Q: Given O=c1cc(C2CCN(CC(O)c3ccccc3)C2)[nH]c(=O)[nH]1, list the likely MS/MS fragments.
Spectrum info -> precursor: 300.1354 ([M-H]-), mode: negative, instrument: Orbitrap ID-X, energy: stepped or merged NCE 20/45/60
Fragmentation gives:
mzs <- c(300.1346, 270.1242, 137.0350, 41.9981)
intensities <- c(100, 10, 2, 40)
